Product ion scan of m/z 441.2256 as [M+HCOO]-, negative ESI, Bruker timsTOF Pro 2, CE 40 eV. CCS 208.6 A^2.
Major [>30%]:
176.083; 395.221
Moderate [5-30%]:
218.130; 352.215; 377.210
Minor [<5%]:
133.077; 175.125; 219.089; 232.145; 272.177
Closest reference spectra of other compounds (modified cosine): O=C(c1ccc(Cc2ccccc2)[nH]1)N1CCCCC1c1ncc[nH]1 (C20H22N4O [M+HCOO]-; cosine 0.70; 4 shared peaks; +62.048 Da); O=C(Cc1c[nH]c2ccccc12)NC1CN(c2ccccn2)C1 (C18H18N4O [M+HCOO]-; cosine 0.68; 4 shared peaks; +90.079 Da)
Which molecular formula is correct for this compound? C21H28N6O2
Product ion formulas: 395.221 C21H27N6O2-; 218.130 C12H16N3O-; 176.083 C9H10N3O-
2D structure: CC1CCCN(c2cc(C(=O)NCC3CCn4ncc(C(N)=O)c4C3)ccn2)C1
